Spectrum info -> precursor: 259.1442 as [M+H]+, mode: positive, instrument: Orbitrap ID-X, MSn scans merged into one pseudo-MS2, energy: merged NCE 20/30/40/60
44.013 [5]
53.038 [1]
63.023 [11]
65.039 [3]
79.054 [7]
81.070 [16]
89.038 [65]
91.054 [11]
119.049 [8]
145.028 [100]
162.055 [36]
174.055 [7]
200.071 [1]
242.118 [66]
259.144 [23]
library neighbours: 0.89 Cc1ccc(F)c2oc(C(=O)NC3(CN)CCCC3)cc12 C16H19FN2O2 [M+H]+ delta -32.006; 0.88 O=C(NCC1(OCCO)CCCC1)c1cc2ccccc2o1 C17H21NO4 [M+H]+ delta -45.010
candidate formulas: C15H18N2O2 (+0.4 ppm), C7H20ClFN6O (-0.7 ppm), C10H19ClN6 (+3.7 ppm), C12H19FN2O3 (-4.1 ppm); 8 CHNOPSFCl formulas within 5 ppm
formula: C15H18N2O2
fragments: 242.118 C15H16NO2+; 145.028 C9H5O2+; 89.038 C7H5+
smiles: NCC1CCCC1NC(=O)c1cc2ccccc2o1
